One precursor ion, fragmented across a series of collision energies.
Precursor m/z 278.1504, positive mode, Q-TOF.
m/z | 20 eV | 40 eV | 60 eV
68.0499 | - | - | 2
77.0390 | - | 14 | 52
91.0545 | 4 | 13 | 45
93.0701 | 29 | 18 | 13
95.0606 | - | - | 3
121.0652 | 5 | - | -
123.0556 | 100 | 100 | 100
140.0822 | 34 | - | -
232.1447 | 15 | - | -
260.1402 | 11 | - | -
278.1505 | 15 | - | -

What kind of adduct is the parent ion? [M+H]+. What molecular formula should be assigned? C14H19N3O3. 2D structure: Cc1cn(C)nc1C(=O)NC1CC2CC(C(=O)O)CC21.
